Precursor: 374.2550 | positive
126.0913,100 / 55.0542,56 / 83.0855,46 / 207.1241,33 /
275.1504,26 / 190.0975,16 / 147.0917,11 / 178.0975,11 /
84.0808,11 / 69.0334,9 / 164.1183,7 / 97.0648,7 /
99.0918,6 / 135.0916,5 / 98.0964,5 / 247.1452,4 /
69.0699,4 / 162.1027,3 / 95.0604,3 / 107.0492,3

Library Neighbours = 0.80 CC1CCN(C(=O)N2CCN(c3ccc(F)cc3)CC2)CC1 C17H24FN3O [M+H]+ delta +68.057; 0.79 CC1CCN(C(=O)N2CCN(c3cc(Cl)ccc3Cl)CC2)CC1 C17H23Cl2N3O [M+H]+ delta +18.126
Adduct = [M+H]+
Neutral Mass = 373.2478
Formula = C20H31N5O2
Precursor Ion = C20H32N5O2+
Fragments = 126.0913 C7H12NO+, 83.0855 C6H11+, 55.0542 C4H7+
Diagnostic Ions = 84.0808 = tetrahydropyridinium (piperidine type)
Smiles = CC1CCN(C(=O)N2CC(CNC(=O)C3CC3)C(c3cncn3C)C2)CC1
Instrument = Orbitrap ID-X
Collision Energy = 45% (normalized)
